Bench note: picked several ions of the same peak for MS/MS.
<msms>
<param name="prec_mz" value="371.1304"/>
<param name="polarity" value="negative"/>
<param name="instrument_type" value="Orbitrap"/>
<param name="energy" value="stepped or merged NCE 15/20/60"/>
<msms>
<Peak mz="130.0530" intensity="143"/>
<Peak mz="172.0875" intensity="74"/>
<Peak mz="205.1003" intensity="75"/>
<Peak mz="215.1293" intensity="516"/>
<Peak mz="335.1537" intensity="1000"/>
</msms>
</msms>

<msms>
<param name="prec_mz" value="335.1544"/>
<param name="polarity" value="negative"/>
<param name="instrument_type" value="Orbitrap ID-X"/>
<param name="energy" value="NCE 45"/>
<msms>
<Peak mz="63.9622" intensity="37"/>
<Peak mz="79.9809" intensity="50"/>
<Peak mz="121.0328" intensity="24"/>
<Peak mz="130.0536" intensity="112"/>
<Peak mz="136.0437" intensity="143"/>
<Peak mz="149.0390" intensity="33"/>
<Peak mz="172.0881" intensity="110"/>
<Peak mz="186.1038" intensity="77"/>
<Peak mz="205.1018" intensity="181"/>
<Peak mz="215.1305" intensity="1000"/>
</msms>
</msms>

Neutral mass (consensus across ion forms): 336.1610 from 371.1304 as [M+Cl]-, 336.1617 from 335.1544 as [M-H]-
FORMULA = C16H24N4O2S
FRAGMENTS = from the [M+Cl]- precursor, 335.1537 C16H23N4O2S-, 215.1293 C12H15N4-, 172.0875 C10H10N3-, 130.0530 C8H6N2-
SMILES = CCCCS(=O)(=O)N1CCN(Cc2nc3ccccc3[nH]2)CC1
